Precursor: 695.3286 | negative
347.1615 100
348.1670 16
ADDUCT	[2M-H]-
FORMULA	C18H24N2O5
PRECURSOR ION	C36H47N4O10-
INSTRUMENT	Bruker timsTOF Pro 2
COLLISION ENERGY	20 eV
CCS	256.4
